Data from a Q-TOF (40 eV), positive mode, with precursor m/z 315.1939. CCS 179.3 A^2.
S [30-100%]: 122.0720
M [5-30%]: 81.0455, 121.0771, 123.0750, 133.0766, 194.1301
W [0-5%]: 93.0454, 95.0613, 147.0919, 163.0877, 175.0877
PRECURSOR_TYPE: [M+H]+. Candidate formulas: C16H22N6O (+3.5 ppm), C21H24F2 (+6.4 ppm), C11H22F4N6 (+7.7 ppm), C15H29F3OS (-7.9 ppm); 22 CHNOPSFCl formulas within 10 ppm. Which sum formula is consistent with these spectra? C16H22N6O. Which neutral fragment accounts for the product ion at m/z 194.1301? C6H7N3. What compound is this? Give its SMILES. n1cc(C2C(CNc3ccnc(C)n3)CCC(=O)N2C)cn1C.
